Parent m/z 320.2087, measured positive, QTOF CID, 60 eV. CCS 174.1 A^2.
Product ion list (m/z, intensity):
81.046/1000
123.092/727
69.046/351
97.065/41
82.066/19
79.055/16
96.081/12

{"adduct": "[M+H]+", "neutral_mass": "319.2008", "fragments": "123.092 C7H11N2+; 81.046 C4H5N2+; 69.046 C3H5N2+", "formula": "C16H25N5O2", "groups": "secondary amine, pyrazole", "smiles": "Cc1noc(C(NC(C)CCn2cccn2)C2CCOCC2)n1"}
